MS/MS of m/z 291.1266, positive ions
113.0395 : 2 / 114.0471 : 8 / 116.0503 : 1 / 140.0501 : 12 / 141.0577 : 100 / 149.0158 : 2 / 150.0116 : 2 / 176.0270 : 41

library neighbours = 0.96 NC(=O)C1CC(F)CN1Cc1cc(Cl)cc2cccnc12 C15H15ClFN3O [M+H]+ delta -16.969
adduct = [M+H]+
neutral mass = 290.1186
candidate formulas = C12H20FN2O3P (-0.8 ppm), C11H16F2N4O3 (+1.0 ppm), C16H19ClN2O (+2.5 ppm), C10H21ClF2N2O3 (-5.4 ppm), C9H16ClFN8 (+7.8 ppm); 30 CHNOPSFCl formulas within 10 ppm
formula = C16H19ClN2O
precursor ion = C16H20ClN2O+
fragments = 176.0270 C10H7ClN+; 141.0577 C10H7N+; 140.0501 C10H6N+
smiles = C(c1cc(Cl)cc2cccnc12)N1CCC(CO)CC1
instrument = Bruker timsTOF Pro 2
collision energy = 60 eV
ccs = 165.1
